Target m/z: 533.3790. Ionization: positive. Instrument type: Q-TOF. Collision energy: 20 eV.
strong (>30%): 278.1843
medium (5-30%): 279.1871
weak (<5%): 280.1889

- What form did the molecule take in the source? [2M+Na]+
- Which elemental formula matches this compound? C13H25N3O2
- For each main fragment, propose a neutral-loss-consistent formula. 278.1843 C13H25N3NaO2+
